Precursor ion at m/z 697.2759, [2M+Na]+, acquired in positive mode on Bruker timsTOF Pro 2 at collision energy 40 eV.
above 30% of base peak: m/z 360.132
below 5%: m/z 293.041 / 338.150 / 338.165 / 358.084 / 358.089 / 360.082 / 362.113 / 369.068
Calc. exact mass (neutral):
337.1426
Write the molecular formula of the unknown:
C19H19N3O3
Annotate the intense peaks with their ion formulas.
360.132 C19H19N3NaO3+
